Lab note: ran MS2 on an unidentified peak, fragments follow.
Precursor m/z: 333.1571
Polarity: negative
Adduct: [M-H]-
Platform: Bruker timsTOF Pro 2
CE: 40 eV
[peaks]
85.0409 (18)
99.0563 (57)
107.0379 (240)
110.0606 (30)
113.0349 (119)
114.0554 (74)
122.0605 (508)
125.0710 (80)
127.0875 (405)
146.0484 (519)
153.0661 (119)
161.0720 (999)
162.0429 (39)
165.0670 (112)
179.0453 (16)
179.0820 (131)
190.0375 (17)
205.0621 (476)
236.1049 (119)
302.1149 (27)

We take [M-H]-, so the intact neutral weighs 333.1571 + 1.0073 = 334.1644 Da.
33 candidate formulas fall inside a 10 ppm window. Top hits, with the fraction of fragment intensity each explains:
C16H22N4O4 +0.8 ppm, 100%
C14H24F2N4OS +1.5 ppm, 87%
C10H23N8O3P +3.9 ppm, 88%
C14H19FN8O -6.6 ppm, 99%
C12H18N10O2 +8.8 ppm, 99%
Equally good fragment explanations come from C16H22N4O4 and C12H18N10O2. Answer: C16H22N4O4, with +0.8 ppm error and RDBE 8.
My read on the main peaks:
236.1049 C11H14N3O3-, loss of C5H7NO
205.0621 C10H9N2O3-, loss of C6H12N2O
179.0820 C9H11N2O2-, loss of C7H10N2O2
161.0720 C9H9N2O-, loss of C7H12N2O3
146.0484 C8H6N2O-, loss of C8H15N2O3
127.0875 C6H11N2O-, loss of C10H10N2O3
122.0605 C7H8NO-, loss of C9H13N3O3
The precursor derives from 2-methoxy-6-methyl-N-{2-[2-(methylcarbamoyl)pyrrolidin-1-yl]-2-oxoethyl}pyridine-4-carboxamide (C16H22N4O4), SMILES C1CCC(C(=O)NC)N1C(=O)CNC(=O)c1cc(C)nc(OC)c1.
